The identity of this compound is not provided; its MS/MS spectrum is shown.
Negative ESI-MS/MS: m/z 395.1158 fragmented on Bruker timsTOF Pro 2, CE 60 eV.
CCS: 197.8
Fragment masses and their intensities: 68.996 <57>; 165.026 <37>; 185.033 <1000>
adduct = [M-H]-
neutral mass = 396.1232
precursor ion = C18H18F3N4OS-
fragments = 185.033 C8H4F3N2-; 165.026 C8H3F2N2-; 68.996 CF3-
formula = C18H19F3N4OS
groups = amide, tertiary amine, benzene ring, thiophene, imidazole, trifluoromethyl
smiles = CN(C)C(CNC(=O)Cn1c(C(F)(F)F)nc2ccccc21)c1cccs1
